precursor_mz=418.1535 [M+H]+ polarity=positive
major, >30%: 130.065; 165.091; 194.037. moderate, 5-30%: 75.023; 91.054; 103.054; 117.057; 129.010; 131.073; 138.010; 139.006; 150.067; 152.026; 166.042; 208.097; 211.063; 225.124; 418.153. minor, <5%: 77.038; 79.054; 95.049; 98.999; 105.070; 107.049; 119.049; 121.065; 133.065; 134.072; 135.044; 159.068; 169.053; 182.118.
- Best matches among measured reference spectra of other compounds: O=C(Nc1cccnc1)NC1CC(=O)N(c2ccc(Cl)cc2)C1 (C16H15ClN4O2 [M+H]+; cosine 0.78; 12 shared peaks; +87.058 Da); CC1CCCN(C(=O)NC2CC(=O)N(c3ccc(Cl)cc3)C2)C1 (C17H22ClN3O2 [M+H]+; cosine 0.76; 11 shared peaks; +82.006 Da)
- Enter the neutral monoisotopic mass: 417.1455
- Determine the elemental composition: C21H24ClN3O4
- What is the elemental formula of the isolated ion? C21H25ClN3O4+
- Main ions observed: 225.124 C11H17N2O3+, 211.063 C10H12ClN2O+, 208.097 C11H14NO3+, 194.037 C10H9ClNO+, 165.091 C10H13O2+, 138.010 C7H5ClN+, 131.073 C9H9N+, 130.065 C9H8N+
- Product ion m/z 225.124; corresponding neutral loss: C10H8ClNO
- Any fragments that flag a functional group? 91.054 = benzyl/tropylium
- Please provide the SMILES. COc1ccc(CCNC(=O)NC2CC(=O)N(c3ccc(Cl)cc3)C2)cc1OC
- Which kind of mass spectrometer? Orbitrap ID-X, MSn scans merged into one pseudo-MS2
- Which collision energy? stepped or merged NCE 20/30/40/60
